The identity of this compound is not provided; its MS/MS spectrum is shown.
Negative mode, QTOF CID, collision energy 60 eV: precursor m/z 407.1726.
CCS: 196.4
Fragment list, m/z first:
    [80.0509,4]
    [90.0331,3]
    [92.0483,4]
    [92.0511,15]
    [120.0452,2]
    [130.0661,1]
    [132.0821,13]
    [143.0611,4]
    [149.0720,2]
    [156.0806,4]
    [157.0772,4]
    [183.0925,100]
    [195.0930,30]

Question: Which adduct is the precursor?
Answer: [M+HCOO]-
Question: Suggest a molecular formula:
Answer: C21H22N4O2
Question: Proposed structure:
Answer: Cc1cncc(CNC(=O)C2CCOC2c2cnn(-c3ccccc3)c2)c1
